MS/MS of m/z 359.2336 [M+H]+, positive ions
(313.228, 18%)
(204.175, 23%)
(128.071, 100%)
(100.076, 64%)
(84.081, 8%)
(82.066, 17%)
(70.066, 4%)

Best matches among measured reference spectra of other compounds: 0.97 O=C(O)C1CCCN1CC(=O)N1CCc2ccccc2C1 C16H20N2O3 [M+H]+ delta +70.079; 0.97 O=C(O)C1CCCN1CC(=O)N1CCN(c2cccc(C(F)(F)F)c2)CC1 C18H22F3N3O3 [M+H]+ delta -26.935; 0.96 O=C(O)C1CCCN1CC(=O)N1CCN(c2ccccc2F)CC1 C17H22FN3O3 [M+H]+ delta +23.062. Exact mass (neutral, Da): 358.2256. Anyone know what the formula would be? C21H30N2O3. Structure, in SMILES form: Cc1ccc(CCC2CCN(C(=O)CN3CCCC3C(=O)O)CC2)cc1. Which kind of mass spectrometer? Bruker timsTOF Pro 2. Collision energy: 40 eV. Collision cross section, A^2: 200.1.
